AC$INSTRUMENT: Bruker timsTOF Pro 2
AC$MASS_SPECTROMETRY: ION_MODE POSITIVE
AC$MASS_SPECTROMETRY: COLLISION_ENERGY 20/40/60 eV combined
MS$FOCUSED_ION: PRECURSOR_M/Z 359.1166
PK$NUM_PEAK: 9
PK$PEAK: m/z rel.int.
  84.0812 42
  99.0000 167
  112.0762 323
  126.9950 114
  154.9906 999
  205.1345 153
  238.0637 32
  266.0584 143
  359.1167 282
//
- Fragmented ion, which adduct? [M+H]+
- Formula: C19H19ClN2O3
- SMILES: O=C(Nc1ccccc1)C1CCN(C(=O)c2ccc(O)c(Cl)c2)CC1
